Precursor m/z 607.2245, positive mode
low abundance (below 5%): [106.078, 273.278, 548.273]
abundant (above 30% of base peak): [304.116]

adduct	[2M+H]+
formula	C12H21N3O2S2
smiles	CNCC1CCN(S(=O)(=O)c2sc(C)nc2C)CC1
instrument	Bruker timsTOF Pro 2
collision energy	20 eV
ccs	241.0
